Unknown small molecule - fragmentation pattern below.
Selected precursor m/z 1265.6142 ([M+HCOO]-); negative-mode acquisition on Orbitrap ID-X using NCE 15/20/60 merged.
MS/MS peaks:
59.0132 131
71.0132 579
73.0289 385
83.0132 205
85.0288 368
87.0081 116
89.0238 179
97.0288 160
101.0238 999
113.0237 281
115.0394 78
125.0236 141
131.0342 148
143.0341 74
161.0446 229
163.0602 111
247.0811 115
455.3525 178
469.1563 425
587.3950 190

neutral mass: 1220.6190
precursor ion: C60H97O28-
fragments: 161.0446 C6H9O5-; 113.0237 C5H5O3-; 101.0238 C4H5O3-; 89.0238 C3H5O3-; 85.0288 C4H5O2-; 83.0132 C4H3O2-; 73.0289 C3H5O2-; 71.0132 C3H3O2-
diagnostic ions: 113.0237 = hexuronic-acid or hexose ring fragment, 59.0132 = acetate or sugar cross-ring ion
formula: C59H96O26
rdbe: 12
class: Lipids and lipid-like molecules / Prenol lipids
np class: Terpenoids > Triterpenoids
groups: ester; alcohol; glycoside
smiles: CC12CCC(OC3OCC(O)C(O)C3OC3OC(CO)C(O)C(O)C3O)C(C)(C)C1CCC1(C)C2CC=C2C3CC(C)(C)CCC3(C(=O)OC3OC(COC4OC(CO)C(OC5OC(C)C(O)C(O)C5O)C(O)C4O)C(O)C(O)C3O)CCC21C
name: Ciwujianoside A1
reported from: Eleutherococcus senticosus, Anemone flaccida, Caulophyllum thalictroides
